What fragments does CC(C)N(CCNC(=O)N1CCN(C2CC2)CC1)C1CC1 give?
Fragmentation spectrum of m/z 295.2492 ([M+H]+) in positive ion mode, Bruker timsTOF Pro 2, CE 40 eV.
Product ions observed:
less abundant (5-30%) | 87.0553 [C3H7N2O+]
abundant (above 30% of base peak) | 196.1450 [C10H18N3O+] / 127.0872 [C6H11N2O+] / 169.1340 [C9H17N2O+] / 113.0713 [C5H9N2O+] / 84.0807 [C5H10N+] / 110.0968 [C7H12N+]
Ion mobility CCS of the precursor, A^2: 176.0
